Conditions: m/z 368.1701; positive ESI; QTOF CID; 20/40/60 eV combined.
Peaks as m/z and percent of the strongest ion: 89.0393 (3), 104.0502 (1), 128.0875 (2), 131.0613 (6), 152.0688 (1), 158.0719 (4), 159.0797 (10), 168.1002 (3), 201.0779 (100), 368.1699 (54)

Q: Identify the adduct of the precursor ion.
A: [M+H]+
Q: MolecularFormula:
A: C17H20F3N5O
Q: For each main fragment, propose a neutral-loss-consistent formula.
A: 201.0779 C10H9N4O+; 168.1002 C7H13F3N+
Q: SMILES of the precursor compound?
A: CC1(C)C(C(F)(F)F)CCN1C(=O)NCc1cccc(-n2cncn2)c1
